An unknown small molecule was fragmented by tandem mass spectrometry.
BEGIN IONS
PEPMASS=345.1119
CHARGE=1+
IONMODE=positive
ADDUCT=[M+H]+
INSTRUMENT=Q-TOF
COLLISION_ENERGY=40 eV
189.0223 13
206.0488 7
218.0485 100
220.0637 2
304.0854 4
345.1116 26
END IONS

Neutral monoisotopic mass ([M+H]+): 345.1119 - 1.0073 = 344.1046 Da
Formula: C17H17ClN4O2, +1.8 ppm, RDBE 11 (one of 93 candidates at 10 ppm).
Here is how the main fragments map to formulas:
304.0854 C15H15ClN3O2+, loss of C2H3N
218.0485 C11H9ClN3+, loss of C6H9NO2
206.0488 C10H9ClN3+, loss of C7H9NO2
189.0223 C10H6ClN2+, loss of C7H12N2O2
Bond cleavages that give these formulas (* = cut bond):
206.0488 *N(*)c1ccnc(-c2cccc(Cl)c2)n1
189.0223 *c1ccnc(-c2cccc(Cl)c2)n1
Identified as O=C1NCC(O)CC12CN(c1ccnc(-c3cccc(Cl)c3)n1)C2 (molecular formula C17H17ClN4O2).
